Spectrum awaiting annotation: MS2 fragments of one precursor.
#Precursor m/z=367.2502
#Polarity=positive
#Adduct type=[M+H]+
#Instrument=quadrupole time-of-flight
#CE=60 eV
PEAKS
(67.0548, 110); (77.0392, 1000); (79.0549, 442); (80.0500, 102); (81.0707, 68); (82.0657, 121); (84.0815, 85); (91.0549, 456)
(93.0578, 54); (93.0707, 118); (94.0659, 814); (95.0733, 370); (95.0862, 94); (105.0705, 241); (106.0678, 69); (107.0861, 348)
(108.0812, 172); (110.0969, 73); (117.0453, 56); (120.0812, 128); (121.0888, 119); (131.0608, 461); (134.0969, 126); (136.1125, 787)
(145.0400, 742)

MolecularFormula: C22H30N4O. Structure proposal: CN(CC1CC12CCN(CCc1nc(-c3ccccc3)no1)CC2)C1CC1.
